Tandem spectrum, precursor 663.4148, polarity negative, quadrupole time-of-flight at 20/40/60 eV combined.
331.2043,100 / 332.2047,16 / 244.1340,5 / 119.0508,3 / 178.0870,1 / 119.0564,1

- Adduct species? [2M-H]-
- State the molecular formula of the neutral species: C19H28N2O3
- How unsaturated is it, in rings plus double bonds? 7
- Annotated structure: CC(NC(=O)CC1(N2CCOCC2)CCCC1)c1cccc(O)c1
